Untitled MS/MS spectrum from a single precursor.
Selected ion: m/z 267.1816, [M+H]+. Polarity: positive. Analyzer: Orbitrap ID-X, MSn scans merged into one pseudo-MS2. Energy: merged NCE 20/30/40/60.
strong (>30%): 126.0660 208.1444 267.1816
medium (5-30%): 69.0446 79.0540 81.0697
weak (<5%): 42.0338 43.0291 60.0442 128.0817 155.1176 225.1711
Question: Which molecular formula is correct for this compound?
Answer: C13H22N4O2
Question: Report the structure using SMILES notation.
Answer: CC(=O)NC1CCCCC1Cc1nn(C)c(=O)n1C
Question: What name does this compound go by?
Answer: rac-N-[(1R,2R)-2-[(1,4-dimethyl-5-oxo-4,5-dihydro-1H-1,2,4-triazol-3-yl)methyl]cyclohexyl]acetamide
